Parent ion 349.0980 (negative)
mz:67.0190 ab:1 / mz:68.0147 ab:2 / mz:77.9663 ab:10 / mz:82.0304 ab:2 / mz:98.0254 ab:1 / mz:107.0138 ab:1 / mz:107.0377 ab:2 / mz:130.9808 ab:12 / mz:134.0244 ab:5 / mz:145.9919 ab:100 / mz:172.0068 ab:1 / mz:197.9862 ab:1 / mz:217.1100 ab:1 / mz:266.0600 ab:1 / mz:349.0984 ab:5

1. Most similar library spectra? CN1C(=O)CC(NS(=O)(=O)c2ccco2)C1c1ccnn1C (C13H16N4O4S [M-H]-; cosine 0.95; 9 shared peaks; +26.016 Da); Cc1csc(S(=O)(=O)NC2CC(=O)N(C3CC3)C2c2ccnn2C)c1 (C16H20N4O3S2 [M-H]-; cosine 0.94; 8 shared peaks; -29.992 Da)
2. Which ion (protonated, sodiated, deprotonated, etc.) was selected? [M-H]-
3. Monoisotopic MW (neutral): 350.1049
4. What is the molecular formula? C15H18N4O4S
5. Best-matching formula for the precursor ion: C15H17N4O4S-
6. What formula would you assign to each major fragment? 145.9919 C4H4NO3S-; 130.9808 C4H3O3S-; 77.9663 NO2S-
7. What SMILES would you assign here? Cn1nccc1C1C(NS(=O)(=O)c2ccco2)CC(=O)N1C1CC1
8. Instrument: Bruker timsTOF Pro 2
9. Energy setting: 40 eV
10. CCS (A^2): 177.1
